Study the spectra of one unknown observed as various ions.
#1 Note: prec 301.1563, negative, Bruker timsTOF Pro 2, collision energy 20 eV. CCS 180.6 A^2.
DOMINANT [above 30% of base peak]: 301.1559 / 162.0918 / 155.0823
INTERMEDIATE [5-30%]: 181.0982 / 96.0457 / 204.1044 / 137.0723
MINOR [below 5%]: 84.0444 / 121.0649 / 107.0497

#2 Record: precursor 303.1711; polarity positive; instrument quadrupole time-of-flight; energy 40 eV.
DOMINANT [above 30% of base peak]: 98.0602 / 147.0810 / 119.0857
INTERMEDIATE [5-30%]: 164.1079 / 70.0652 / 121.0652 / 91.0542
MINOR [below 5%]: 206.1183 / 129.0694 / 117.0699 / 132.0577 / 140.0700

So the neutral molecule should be 302.1636 from 301.1563 as [M-H]-; 302.1638 from 303.1711 as [M+H]+.
- Identify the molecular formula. C17H22N2O3
- Label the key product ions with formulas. from the [M-H]- precursor, 204.1044 C12H14NO2-, 181.0982 C9H13N2O2-, 162.0918 C10H12NO-, 155.0823 C7H11N2O2-, 96.0457 C5H6NO-
- SMILES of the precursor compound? Cc1cccc2c1OCC(NC(=O)CC1CCCC(=O)N1)C2
